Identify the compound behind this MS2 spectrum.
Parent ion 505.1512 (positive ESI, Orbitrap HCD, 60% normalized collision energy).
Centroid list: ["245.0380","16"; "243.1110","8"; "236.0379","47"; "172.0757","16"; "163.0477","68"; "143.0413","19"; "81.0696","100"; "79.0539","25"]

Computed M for [M+H]+: 505.1512 - 1.0073 = 504.1439
My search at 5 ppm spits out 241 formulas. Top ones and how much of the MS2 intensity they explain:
C18H25FN6O8S +0.1 ppm, 100%
C16H19F3N10O6 -0.4 ppm, 100%
C21H27ClF6N2OS +0.5 ppm, 100%
C30H24N4S2 -0.6 ppm, 95%
C24H23F3N4O3S -0.7 ppm, 100%
Fragment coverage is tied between C24H23F3N4O3S and C16H19F3N10O6; the assignment is C24H23F3N4O3S (-0.7 ppm, RDBE 14).
Here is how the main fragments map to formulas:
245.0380 C12H9N2O2S+, loss of C12H15F3N2O
243.1110 C12H14F3N2+, loss of C12H10N2O3S
163.0477 C6H6F3N2+, loss of C18H18N2O3S
143.0413 C6H5F2N2+, loss of C18H19FN2O3S
81.0696 C6H9+, loss of C18H15F3N4O3S
79.0539 C6H7+, loss of C18H17F3N4O3S
Structural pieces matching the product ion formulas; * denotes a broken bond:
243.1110 *C1CCC(Nc2ccc(C(F)(F)F)cn2)CC1
163.0477 *Nc1ccc(C(F)(F)F)cn1
81.0696 *C1CCC(*)CC1
Spectrum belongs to CCR6 inhibitor 1 (C24H23F3N4O3S); structure given as C1CC(S(=O)(=O)c2ccc(-c3ccnc(C(N)=O)c3)cc2)CCC1Nc1ccc(C(F)(F)F)cn1.
Mirror-image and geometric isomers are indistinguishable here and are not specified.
